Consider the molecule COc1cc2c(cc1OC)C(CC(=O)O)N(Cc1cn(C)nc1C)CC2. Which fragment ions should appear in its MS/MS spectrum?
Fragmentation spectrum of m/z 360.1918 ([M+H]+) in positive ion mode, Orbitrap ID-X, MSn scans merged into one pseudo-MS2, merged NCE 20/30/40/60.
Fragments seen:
109.076 100 C6H9N2+
42.034 37 C2H4N+
68.049 34 C4H6N+
250.107 20 C13H16NO4+
232.097 14 C13H14NO3+
190.086 5 C11H12NO2+
